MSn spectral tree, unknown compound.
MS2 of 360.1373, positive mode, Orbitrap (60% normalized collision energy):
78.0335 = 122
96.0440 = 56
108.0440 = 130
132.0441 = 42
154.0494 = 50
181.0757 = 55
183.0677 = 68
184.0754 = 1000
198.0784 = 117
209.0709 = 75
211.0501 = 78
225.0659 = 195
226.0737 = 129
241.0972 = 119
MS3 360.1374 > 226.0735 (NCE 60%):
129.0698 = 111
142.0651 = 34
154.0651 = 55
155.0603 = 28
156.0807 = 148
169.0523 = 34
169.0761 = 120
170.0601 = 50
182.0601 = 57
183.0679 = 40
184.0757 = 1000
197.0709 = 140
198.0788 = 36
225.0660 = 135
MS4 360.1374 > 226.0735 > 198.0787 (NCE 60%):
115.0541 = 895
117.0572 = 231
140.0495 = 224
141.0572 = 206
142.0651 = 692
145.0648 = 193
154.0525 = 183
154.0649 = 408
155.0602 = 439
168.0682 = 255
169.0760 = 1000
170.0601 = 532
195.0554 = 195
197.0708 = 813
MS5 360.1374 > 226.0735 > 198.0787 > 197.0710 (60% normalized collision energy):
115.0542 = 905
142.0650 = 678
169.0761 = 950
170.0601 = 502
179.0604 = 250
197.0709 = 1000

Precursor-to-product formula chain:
C18H22N3O3S+ -(C5H12NOS)-> C13H10N2O2+ -(CO)-> C12H10N2O+ -(H)-> C12H9N2O+
1. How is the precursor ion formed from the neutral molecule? [M+H]+
2. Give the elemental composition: C18H21N3O3S
3. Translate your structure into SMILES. COc1cccnc1C(=O)Nc1cccc(CN=S2(=O)CCCC2)c1
